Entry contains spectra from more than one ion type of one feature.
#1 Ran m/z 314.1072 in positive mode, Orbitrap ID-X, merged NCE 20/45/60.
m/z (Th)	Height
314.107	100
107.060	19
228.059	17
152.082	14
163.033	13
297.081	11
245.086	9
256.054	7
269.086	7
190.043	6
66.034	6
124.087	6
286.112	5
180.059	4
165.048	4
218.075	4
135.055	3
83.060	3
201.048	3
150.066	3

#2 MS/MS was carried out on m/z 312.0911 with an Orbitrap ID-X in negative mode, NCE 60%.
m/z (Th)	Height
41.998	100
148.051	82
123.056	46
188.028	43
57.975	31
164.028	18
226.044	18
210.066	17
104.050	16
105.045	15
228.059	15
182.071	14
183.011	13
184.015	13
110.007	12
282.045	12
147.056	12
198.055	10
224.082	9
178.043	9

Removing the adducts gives 313.0999 from 314.1072 as [M+H]+; 313.0984 from 312.0911 as [M-H]-.
Question: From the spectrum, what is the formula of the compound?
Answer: C15H15N5OS
Question: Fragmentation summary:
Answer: from the [M-H]- precursor, 188.028 C9H6N3S-, 164.028 C7H6N3S-, 148.051 C7H6N3O-, 123.056 C6H7N2O-, 41.998 CNO-
Question: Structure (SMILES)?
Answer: Cc1nc2c(c(=O)[nH]1)CN(c1ncnc3sc(C)c(C)c13)C2
